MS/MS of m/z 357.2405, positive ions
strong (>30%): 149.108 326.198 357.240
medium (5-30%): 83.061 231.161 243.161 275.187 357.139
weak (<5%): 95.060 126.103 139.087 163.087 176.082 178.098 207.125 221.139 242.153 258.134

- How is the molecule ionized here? [M+H]+
- Give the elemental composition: C19H28N6O
- What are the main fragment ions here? 326.198 C18H24N5O+, 275.187 C15H23N4O+, 243.161 C14H19N4+, 231.161 C13H19N4+, 149.108 C9H13N2+, 83.061 C4H7N2+
- Which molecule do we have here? (5R,6R)-5-{[(1-cyclopentyl-1H-pyrazol-5-yl)methyl]amino}-1-methyl-6-(1-methyl-1H-imidazol-2-yl)piperidin-2-one
- SMILES: CN1C(=O)CCC(NCc2ccnn2C2CCCC2)C1c1nccn1C
- Which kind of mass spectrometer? Bruker timsTOF Pro 2
- Collision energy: 20 eV
- CCS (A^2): 183.1
